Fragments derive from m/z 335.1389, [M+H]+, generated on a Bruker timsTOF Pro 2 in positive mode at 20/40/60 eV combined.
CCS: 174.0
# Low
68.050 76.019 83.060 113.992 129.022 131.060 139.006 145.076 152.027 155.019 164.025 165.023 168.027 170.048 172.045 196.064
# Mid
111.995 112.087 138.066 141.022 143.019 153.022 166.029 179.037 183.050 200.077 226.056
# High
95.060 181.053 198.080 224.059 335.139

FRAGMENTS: 224.059 C10H11ClN3O+, 198.080 C9H13ClN3+, 181.053 C9H10ClN2+, 153.022 C7H6ClN2+, 141.022 C6H6ClN2+, 112.087 C5H10N3+, 111.995 C5H3ClN+, 95.060 C5H7N2+
FORMULA: C15H19ClN6O
RDBE: 9
SMILES: c1cc(CNC(=O)NC2CCN(c3ncccc3Cl)C2)n(C)n1
